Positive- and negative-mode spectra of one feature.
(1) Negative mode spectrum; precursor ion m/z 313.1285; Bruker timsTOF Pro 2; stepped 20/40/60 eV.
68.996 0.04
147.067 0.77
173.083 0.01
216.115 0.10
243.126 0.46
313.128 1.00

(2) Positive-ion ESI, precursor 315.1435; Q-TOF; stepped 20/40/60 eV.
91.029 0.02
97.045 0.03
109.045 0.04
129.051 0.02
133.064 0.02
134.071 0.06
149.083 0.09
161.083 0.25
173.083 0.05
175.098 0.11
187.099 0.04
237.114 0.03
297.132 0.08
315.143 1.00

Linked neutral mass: 314.1358 from 313.1285 as [M-H]-, 314.1362 from 315.1435 as [M+H]+
formula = C14H17F3N4O
fragments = from the [M+H]+ precursor, 297.132 C14H16F3N4+; 175.098 C9H11N4+; 149.083 C7H9N4+; 134.071 C7H8N3+; 109.045 C4H7F2O+
smiles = Cc1nnc(N2CCCC(O)(C(F)(F)F)CC2)c(C#N)c1C
